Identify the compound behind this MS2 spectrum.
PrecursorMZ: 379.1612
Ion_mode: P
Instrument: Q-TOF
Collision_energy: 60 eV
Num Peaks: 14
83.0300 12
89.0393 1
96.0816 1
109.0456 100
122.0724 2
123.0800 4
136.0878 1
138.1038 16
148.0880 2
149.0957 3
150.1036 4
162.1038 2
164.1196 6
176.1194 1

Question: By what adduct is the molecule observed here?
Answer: [M+H]+
Question: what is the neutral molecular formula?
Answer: C18H23FN4O2S
Question: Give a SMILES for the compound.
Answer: CC(C)c1ccnc(N2CCN(S(=O)(=O)Cc3ccccc3F)CC2)n1
